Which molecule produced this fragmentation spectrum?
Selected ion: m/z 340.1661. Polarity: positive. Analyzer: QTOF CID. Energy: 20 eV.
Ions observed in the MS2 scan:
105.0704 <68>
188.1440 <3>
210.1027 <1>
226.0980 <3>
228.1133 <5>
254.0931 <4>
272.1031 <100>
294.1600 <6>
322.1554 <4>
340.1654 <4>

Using [M+H]+, the arithmetic 340.1661 - 1.0073 gives 339.1588 Da for M.
Exam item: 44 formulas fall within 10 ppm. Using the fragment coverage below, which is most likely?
C19H21N3O3 +1.6 ppm, 100%
C9H19F2N9O3 +2.7 ppm, 100%
C17H26NO4P -3.3 ppm, 100%
C12H18FN9O2 +6.1 ppm, 100%
Rather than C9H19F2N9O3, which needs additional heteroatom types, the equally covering C19H21N3O3 is selected (+1.6 ppm, RDBE 11).
Taking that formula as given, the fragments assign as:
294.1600 C18H20N3O+, loss of formic acid (or H2O + CO) (CH2O2)
272.1031 C14H14N3O3+, loss of C5H8
254.0931 C14H12N3O2+, loss of C5H10O
228.1133 C13H14N3O+, loss of C6H8O2
105.0704 C8H9+, loss of C11H13N3O3
Everything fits O=C(O)c1cnc(C(=O)N(CCc2ccccc2)C2CCCC2)cn1, a C19H21N3O3 molecule.
